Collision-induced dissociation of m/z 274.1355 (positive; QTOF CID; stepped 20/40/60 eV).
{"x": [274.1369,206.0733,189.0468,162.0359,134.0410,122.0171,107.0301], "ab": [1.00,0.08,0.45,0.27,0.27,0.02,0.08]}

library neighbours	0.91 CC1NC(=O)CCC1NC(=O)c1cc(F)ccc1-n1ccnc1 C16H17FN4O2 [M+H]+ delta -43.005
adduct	[M+H]+
formula	C15H16FN3O
fragments	206.0733 C10H9FN3O+; 189.0468 C10H6FN2O+; 162.0359 C9H5FNO+; 134.0410 C8H5FN+; 107.0301 C7H4F+
rdbe	9
smiles	O=C(NC1CCCC1)c1cc(F)ccc1-n1ccnc1
